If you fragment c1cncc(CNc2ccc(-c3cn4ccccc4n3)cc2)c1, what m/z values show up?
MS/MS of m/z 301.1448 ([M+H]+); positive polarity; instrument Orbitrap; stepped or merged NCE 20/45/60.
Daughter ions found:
# intense (above 30% of base peak)
301.1448 [C19H17N4+] / 209.0946 [C13H11N3+] / 182.0836 [C12H10N2+]
# moderate (5-30%)
208.0868 [C13H10N3+] / 93.0570 [C6H7N+]
# faint (below 5%)
181.0758 [C12H9N2+] / 169.0758 / 131.0600
